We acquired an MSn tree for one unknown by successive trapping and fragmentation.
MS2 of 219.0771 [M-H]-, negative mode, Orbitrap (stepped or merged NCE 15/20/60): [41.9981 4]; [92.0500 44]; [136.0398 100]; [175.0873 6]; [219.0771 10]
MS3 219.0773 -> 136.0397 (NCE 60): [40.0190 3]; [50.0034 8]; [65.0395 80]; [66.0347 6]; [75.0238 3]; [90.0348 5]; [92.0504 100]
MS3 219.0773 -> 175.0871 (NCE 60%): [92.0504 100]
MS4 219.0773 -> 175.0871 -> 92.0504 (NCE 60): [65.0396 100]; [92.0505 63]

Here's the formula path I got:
C11H11N2O3- -(C4H5NO)-> C7H6NO2-
C11H11N2O3- -(CO2)-> C10H11N2O- -(C4H5NO)-> C6H6N-
{"formula": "C11H12N2O3", "smiles": "O=C(Nc1cccc(C(=O)O)c1)NC1CC1"}
